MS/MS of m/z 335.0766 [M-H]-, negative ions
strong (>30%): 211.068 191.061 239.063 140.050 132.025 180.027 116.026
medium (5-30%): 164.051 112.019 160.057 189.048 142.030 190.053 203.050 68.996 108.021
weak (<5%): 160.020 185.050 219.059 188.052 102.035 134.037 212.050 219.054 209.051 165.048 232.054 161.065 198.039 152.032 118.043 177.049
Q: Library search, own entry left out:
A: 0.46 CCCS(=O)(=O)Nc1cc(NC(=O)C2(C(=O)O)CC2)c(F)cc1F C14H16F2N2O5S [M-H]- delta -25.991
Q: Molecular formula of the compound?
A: C15H11F3N4O2
Q: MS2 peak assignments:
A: 160.020 C9H3FNO-; 132.025 C8H3FN-; 116.026 C6H2N3-; 112.019 C8H2N-; 102.035 C7H4N-; 68.996 CF3-
Q: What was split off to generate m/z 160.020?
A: C6H7F2N3O
Q: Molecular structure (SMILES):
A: O=C(NC(c1ccccc1)C(F)(F)F)c1ccc2n[nH]c(=O)n2c1
Q: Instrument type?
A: Bruker timsTOF Pro 2
Q: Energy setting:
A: 60 eV
Q: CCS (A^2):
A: 173.9
